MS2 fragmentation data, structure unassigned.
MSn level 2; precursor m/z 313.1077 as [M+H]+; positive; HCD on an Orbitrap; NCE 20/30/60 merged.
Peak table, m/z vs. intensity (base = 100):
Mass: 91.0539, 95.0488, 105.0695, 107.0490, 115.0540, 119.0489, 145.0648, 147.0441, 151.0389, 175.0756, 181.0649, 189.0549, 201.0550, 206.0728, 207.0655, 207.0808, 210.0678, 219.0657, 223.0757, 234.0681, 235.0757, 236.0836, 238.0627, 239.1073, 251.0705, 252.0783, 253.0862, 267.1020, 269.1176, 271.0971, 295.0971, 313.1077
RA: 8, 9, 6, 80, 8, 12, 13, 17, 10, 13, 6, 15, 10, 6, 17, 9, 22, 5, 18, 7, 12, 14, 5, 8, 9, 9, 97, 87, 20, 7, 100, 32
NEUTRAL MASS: 312.0998
PRECURSOR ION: C18H17O5+
FRAGMENTS: 295.0971 C18H15O4+, 269.1176 C17H17O3+, 267.1020 C17H15O3+, 253.0862 C16H13O3+, 223.0757 C15H11O2+, 207.0655 C11H11O4+, 147.0441 C9H7O2+, 107.0490 C7H7O+
NEUTRAL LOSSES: H2O (water) to 295.0971, CO2 (carbon dioxide) to 269.1176, CH2O2 (formic acid (or H2O + CO)) to 267.1020
DIAGNOSTIC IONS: 147.0441 = coumaroyl acylium, 107.0490 = hydroxybenzyl
FORMULA: C18H16O5
RDBE: 11
CLASS: Phenols / Methoxyphenols
GROUPS: lactone; phenol; methoxy; benzene ring
NAME: Puerol B
SMILES: COc1ccc(C2=CC(=O)OC2Cc2ccc(O)cc2)c(O)c1
